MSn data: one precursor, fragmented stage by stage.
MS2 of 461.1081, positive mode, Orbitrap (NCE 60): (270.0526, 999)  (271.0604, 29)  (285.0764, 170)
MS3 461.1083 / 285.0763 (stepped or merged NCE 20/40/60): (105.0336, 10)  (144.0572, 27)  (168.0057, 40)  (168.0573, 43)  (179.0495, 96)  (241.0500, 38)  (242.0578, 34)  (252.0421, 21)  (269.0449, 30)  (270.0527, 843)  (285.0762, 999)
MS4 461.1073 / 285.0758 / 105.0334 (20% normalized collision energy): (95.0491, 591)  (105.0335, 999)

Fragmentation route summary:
C22H21O11+, minus C6H8O6 gives C16H13O5+
Ionized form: [M+H]+. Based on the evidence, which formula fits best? C22H20O11. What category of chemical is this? Flavonoids / Flavonoid glycosides. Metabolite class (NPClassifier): Shikimates and Phenylpropanoids > Flavonoids. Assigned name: Wogonoside. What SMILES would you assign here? COc1c(OC2OC(C(=O)O)C(O)C(O)C2O)cc(O)c2c(=O)cc(-c3ccccc3)oc12. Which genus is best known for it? Scutellaria.
